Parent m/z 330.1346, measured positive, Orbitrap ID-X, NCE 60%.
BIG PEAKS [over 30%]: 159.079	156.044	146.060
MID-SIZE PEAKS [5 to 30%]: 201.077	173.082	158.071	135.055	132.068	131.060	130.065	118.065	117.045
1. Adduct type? [M+H]+
2. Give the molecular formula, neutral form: C19H15N5O
3. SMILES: O=C(NCc1ccnc(-n2ccnc2)c1)c1cncc2ccccc12
